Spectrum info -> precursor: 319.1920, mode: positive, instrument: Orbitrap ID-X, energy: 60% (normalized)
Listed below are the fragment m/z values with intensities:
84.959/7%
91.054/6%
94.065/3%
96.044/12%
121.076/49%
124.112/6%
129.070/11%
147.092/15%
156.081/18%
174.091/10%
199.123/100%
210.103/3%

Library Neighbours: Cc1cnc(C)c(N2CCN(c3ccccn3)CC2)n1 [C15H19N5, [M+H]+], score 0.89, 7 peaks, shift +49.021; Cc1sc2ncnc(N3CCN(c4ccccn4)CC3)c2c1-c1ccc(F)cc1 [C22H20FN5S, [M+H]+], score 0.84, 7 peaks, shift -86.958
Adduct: [M+H]+
Candidate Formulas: C20H22N4 (+0.9 ppm), C17H31FS2 (-1.2 ppm), C10H20F2N10 (+2.1 ppm), C17H23FN4O (-2.7 ppm); 9 CHNOPSFCl formulas within 5 ppm
Formula: C20H22N4
Precursor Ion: C20H23N4+
Rdbe: 12
Groups: benzene ring; pyridine; piperazine
Smiles: Cc1ccc2cc(C)c(N3CCN(c4ccccn4)CC3)nc2c1
